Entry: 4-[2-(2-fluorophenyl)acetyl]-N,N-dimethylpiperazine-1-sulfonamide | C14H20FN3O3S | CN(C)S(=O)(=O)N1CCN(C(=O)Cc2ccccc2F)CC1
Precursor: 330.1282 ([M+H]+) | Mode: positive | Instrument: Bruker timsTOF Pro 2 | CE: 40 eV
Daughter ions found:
[149.039, 47] [109.045, 100] [85.077, 13] [83.061, 6] [83.029, 4]
